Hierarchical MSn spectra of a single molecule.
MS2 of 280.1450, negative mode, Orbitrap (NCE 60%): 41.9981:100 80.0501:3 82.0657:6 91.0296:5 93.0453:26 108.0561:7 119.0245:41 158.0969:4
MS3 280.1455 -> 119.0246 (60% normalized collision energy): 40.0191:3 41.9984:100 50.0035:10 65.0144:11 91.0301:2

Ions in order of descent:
C17H18N3O- -(C11H15N)-> C6H3N2O-
{"adduct": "[M-H]-", "formula": "C17H19N3O", "smiles": "C1CCCC(c2ccccc2)N1C(=O)Nc1ccncc1"}
